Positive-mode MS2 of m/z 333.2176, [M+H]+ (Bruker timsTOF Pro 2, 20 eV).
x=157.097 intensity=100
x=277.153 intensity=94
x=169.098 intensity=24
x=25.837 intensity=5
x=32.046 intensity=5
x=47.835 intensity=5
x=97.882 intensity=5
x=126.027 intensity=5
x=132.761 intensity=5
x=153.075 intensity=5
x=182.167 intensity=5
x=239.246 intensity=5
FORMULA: C19H28N2O3
FRAGMENTS: 277.153 C15H21N2O3+, 169.098 C8H13N2O2+, 157.097 C7H13N2O2+
GROUPS: urea, benzene ring
SMILES: Cc1ccc(CNC(=O)N2CCC23CCOC3)c(OC(C)(C)C)c1
NAME: N-{[2-(tert-butoxy)-4-methylphenyl]methyl}-6-oxa-1-azaspiro[3.4]octane-1-carboxamide
